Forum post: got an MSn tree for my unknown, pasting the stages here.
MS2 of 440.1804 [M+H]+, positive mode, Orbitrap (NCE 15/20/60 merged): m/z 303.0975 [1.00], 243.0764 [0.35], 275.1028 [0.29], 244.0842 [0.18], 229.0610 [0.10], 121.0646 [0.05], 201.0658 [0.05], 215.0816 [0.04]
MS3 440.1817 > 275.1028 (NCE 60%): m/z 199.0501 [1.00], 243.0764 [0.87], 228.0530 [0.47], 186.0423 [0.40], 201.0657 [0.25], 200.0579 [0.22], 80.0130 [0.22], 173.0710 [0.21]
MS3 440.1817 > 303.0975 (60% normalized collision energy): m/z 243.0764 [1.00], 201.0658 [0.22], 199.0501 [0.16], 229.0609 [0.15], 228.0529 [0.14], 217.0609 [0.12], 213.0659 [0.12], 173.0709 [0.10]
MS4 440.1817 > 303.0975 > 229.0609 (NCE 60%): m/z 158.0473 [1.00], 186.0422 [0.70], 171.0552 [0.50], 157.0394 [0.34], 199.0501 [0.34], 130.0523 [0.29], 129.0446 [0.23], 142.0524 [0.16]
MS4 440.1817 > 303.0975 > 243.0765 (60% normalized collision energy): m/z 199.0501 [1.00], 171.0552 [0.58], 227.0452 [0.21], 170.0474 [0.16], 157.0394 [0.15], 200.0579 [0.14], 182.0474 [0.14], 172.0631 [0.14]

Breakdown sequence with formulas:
C23H26N3O6+ -(C9H11NO2)-> C14H15N2O4+
C23H26N3O6+ -(C8H11NO)-> C15H15N2O5+ -(C3H6O2)-> C12H9N2O3+
C23H26N3O6+ -(C8H11NO)-> C15H15N2O5+ -(C2H4O2)-> C13H11N2O3+
Empirical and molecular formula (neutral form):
C23H25N3O6
SMILES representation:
COc1cccc(CNC(=O)Cn2nc(-c3cc(OC)c(OC)c(OC)c3)ccc2=O)c1
